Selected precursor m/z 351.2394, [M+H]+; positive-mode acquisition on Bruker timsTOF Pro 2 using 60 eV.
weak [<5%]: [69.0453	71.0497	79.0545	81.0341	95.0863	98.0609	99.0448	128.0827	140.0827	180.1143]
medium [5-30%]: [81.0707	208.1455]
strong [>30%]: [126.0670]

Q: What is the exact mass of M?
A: 350.2318
Q: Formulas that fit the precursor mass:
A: C18H30N4O3 (+0.9 ppm), C17H34O7 (+4.8 ppm), C18H30F4N2 (-6.8 ppm); 20 CHNOPSFCl formulas within 10 ppm
Q: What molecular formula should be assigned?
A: C18H30N4O3
Q: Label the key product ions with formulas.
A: 208.1455 C11H18N3O+; 126.0670 C5H8N3O+; 81.0707 C6H9+
Q: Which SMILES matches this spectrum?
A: CCOC1CC(C(=O)NC2CCCCC2Cc2nn(C)c(=O)n2C)C1
